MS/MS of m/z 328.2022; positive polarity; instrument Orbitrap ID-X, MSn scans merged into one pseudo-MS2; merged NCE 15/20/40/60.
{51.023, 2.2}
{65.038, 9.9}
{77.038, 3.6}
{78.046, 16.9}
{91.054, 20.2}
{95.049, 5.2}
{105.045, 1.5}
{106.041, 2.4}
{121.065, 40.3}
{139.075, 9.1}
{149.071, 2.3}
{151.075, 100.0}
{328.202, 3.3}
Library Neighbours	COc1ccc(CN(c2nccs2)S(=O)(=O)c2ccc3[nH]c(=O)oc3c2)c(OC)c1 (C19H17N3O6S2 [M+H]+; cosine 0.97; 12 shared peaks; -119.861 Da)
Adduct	[M+H]+
Neutral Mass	327.1947
Formula	C19H25N3O2
Smiles	COc1ccc(CN2CCN(Cc3ccncc3)CC2)c(OC)c1
